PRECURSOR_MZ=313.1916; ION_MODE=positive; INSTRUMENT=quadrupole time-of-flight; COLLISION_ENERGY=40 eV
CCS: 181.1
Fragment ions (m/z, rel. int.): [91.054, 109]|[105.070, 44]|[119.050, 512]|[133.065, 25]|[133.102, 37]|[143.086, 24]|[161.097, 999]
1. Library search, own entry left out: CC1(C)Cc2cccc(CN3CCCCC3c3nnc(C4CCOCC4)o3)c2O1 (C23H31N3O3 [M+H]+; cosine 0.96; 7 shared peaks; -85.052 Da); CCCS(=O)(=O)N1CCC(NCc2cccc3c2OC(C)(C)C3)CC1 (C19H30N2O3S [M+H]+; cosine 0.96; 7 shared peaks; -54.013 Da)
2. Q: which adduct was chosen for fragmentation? [M+H]+
3. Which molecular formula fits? C19H24N2O2
4. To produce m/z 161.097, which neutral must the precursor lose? C8H12N2O
5. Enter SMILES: CC1(C)Cc2cccc(CNCc3noc4c3CCCC4)c2O1
